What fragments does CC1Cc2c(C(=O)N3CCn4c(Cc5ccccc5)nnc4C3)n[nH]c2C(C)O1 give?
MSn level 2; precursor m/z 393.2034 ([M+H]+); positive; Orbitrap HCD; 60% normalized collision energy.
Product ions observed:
135.055 : 100.0; 197.092 : 90.3; 153.066 : 78.4; 215.129 : 67.0; 67.018 : 31.2; 190.098 : 23.7; 172.087 : 16.7; 44.050 : 15.0; 91.054 : 12.3; 56.050 : 11.5; 179.082 : 7.6; 144.081 : 7.2
